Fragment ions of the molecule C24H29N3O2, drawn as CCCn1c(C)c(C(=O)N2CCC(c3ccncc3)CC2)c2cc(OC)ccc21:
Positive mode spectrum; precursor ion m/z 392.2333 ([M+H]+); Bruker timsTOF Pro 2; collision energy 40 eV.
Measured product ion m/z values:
|m/z|abundance|label|
|:-:|:-:|:-:|
|144.082|0.04|C10H10N+|
|146.098|0.09|C10H12N+|
|188.072|0.10|C11H10NO2+|
|189.104|0.06|C11H13N2O+|
|230.119|1.00|C14H16NO2+|
